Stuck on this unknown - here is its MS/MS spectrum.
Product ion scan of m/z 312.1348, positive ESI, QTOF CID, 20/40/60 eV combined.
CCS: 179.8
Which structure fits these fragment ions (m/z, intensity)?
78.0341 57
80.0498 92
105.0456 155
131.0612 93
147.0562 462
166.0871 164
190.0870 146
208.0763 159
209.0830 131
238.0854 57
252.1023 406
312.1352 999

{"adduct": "[M+H]+", "formula": "C17H17N3O3", "rdbe": "11", "smiles": "COc1cc(C)c2c(c1)OC1(c3cccnc3)CC2NC(=O)N1"}
